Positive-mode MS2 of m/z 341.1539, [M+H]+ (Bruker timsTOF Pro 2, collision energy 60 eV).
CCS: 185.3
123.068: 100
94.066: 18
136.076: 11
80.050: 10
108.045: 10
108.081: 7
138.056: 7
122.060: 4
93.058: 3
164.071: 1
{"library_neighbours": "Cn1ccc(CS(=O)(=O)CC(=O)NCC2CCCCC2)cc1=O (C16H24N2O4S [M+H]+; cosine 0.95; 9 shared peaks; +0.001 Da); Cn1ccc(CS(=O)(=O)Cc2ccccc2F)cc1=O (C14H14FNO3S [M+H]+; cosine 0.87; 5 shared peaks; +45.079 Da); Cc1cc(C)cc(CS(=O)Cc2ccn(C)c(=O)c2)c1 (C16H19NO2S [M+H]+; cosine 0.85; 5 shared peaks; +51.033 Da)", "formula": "C16H24N2O4S", "fragments": "136.076 C8H10NO+; 123.068 C7H9NO+; 122.060 C7H8NO+; 108.081 C7H10N+; 108.045 C6H6NO+; 94.066 C6H8N+; 80.050 C5H6N+", "rdbe": "6", "smiles": "CN(C(=O)CS(=O)(=O)Cc1ccn(C)c(=O)c1)C1CCCCC1"}
